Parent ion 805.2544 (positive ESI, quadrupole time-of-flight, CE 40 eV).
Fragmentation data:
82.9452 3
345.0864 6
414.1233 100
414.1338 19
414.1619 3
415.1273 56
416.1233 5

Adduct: [2M+Na]+
Molecular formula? C22H18FN3O3
